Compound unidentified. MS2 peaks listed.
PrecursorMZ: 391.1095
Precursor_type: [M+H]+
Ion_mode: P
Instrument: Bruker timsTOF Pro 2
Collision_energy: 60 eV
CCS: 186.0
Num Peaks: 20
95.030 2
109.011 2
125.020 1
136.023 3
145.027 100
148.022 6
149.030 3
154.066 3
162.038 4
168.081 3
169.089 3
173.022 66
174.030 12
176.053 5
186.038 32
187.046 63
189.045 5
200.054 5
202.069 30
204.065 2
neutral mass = 390.1014
precursor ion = C20H18F3N2OS+
formula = C20H17F3N2OS
rdbe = 12
groups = amide, benzene ring, piperidine, thiazole, trifluoromethyl
smiles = O=C(c1cccc(C(F)(F)F)c1)N1CCCC(c2nc3ccccc3s2)C1
name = 2-{1-[3-(trifluoromethyl)benzoyl]piperidin-3-yl}-1,3-benzothiazole
